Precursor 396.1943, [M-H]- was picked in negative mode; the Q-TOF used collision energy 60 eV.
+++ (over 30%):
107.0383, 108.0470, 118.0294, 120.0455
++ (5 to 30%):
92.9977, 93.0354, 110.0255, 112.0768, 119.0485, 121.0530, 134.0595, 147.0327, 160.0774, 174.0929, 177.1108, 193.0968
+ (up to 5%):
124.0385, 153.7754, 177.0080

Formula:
C22H27N3O4
Molecular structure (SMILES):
CC1(C)CN(CC(=O)NC2CCN(C(=O)c3ccco3)CC2)c2ccccc2O1
